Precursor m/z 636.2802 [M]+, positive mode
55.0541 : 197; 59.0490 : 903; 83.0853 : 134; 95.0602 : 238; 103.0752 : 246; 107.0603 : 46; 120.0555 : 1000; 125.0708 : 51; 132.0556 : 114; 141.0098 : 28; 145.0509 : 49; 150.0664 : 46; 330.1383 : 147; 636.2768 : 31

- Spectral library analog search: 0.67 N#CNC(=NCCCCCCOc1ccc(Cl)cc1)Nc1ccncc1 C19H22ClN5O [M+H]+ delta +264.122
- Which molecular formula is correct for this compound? C30H43ClN5O8+
- Tentative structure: COCCOCCOCCOCCOC(=O)OC[n+]1ccc(NC(=NCCCCCCOc2ccc(Cl)cc2)NC#N)cc1
- Name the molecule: Teglarinad
- Instrument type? Orbitrap ID-X
- Which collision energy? merged NCE 20/45/60
